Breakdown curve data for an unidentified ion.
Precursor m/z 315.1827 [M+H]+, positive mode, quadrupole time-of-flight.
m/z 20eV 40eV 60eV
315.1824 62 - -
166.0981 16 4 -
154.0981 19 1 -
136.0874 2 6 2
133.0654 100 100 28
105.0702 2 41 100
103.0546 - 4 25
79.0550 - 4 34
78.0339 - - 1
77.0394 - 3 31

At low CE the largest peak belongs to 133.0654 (C9H9O+); by high CE, 105.0702 (C8H9+) is largest.
1. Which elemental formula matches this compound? C17H22N4O2
2. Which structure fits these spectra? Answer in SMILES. Cc1ccc(C(=O)NCC2CCOC2c2nnc(C)[nH]2)c(C)c1
